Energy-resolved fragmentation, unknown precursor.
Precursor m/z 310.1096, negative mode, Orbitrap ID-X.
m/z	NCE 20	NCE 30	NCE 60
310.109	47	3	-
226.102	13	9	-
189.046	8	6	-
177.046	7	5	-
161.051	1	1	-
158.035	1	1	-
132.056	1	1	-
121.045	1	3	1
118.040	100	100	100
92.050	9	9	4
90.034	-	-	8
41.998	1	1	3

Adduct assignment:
[M-H]-
Give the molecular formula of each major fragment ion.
118.040 C6H4N3-
What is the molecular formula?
C16H14FN5O
In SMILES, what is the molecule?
CC(=NNC(=O)Cn1nc2ccccc2n1)c1ccc(F)cc1
